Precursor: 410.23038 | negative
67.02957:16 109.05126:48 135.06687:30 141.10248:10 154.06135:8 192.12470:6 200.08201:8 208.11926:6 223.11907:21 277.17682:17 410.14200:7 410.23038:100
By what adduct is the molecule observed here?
[M-H]-
Determine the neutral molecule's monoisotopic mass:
411.2383
What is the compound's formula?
C21H29N7O2
Fragmentation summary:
277.17682 C13H21N6O-; 208.11926 C9H14N5O-; 192.12470 C9H14N5-; 141.10248 C7H13N2O-; 135.06687 C6H7N4-; 109.05126 C4H5N4-; 67.02957 C3H3N2-
Calculate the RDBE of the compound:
11
Inferred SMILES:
CC(C)NC(=O)CN1CCN(c2ncc(C(=O)NCc3ccccc3)c(N)n2)CC1
Name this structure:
4-AMINO-N-BENZYL-2-(4-{[(PROPAN-2-YL)CARBAMOYL]METHYL}PIPERAZIN-1-YL)PYRIMIDINE-5-CARBOXAMIDE
MS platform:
Orbitrap ID-X
Which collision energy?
stepped or merged NCE 20/45/60
